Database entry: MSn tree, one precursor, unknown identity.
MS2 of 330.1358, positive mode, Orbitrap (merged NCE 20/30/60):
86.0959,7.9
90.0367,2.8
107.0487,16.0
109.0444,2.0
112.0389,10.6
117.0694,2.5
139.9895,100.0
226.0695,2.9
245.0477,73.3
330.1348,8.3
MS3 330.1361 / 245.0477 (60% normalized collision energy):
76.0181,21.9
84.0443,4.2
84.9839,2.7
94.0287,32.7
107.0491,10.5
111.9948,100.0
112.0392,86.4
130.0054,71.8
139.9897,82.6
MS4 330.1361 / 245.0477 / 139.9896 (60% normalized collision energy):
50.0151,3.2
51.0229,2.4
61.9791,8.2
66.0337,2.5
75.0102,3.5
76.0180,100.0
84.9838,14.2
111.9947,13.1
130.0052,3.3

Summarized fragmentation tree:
C18H21ClN3O+, minus C5H11N gives C13H10ClN2O+, minus C7H7N gives C6H3ClNO+
ADDUCT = [M+H]+
FORMULA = C18H20ClN3O
SMILES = O=C(Nc1ccc(CN2CCCCC2)cc1)c1cccnc1Cl
